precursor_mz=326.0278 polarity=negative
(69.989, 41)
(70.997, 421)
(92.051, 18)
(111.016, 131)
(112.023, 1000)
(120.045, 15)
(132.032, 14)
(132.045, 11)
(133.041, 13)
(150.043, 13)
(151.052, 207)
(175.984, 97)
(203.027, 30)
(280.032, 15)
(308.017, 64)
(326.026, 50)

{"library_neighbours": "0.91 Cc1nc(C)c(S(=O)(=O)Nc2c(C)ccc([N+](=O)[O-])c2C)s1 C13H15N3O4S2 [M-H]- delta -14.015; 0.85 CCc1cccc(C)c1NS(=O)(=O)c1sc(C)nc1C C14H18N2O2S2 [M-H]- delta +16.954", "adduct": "[M-H]-", "formula": "C12H13N3O4S2", "precursor_ion": "C12H12N3O4S2-", "groups": "aniline nitrogen, nitro, sulfonamide, benzene ring, thiazole", "smiles": "Cc1nc(C)c(S(=O)(=O)Nc2cccc([N+](=O)[O-])c2C)s1", "instrument": "Bruker timsTOF Pro 2", "collision_energy": "40 eV", "ccs": "169.3"}
